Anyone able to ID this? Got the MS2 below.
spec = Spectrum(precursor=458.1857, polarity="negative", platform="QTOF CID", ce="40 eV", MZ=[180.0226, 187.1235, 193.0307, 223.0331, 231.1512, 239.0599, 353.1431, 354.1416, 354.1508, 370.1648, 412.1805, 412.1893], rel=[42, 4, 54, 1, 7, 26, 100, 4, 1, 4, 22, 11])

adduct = [M+HCOO]-
neutral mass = 413.1870
precursor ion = C24H29ClN3O4-
fragments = 353.1431 C21H22ClN2O-; 239.0599 C11H12ClN2O2-; 180.0226 C9H7ClNO-
formula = C23H28ClN3O2
rdbe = 11
groups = amide, tertiary amine, benzene ring, pyrrolidine, aryl chloride
smiles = CC(=O)NC(CC(=O)NCC(c1ccccc1)N1CCCC1)c1ccc(Cl)cc1
name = 3-(4-chlorophenyl)-3-acetamido-N-[2-phenyl-2-(pyrrolidin-1-yl)ethyl]propanamide
